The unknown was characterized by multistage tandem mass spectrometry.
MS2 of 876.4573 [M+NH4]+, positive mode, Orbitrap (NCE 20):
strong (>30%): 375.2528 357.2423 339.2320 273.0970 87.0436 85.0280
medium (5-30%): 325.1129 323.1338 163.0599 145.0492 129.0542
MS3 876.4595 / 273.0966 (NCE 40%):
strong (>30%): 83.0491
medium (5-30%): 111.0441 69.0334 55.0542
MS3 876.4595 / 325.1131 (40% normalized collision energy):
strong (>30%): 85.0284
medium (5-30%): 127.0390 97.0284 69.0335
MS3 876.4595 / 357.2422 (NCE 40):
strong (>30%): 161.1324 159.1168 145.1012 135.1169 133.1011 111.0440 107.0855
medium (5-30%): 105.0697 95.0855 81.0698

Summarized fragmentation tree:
C42H70NO18+, minus C30H53NO11 gives C12H17O7+
C42H70NO18+, minus C30H49NO8 gives C12H21O10+
C42H70NO18+, minus C19H37NO15 gives C23H33O3+
What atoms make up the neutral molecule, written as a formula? C42H66O18. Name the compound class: Lipids and lipid-like molecules > Steroids and steroid derivatives > Steroid lactones. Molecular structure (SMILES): COC1CC(OC2CCC3(C)C(CCC4C3CCC3(C)C(C5=CC(=O)OC5)C(O)CC43O)C2)OC(C)C1OC1OC(COC2OC(CO)C(O)C(O)C2O)C(O)C(O)C1O.
